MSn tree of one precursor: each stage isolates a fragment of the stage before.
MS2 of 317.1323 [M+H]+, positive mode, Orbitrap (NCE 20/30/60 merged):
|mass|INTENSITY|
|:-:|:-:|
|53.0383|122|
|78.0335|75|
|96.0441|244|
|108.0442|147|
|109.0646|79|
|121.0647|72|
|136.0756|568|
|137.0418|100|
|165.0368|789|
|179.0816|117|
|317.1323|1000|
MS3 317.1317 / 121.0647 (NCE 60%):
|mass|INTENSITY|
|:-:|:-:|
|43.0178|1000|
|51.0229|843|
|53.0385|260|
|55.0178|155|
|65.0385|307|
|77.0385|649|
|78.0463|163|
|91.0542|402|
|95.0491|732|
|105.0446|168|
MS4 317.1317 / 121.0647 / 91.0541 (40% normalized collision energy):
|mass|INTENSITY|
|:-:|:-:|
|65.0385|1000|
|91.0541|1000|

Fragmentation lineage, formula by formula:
C17H21N2O2S+, minus C9H12N2OS gives C8H9O+, minus CH2O gives C7H7+
Question: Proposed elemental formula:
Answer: C17H20N2O2S
Question: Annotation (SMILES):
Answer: CCC(=NNC(=O)c1csc2c1CCCC2)c1ccc(C)o1
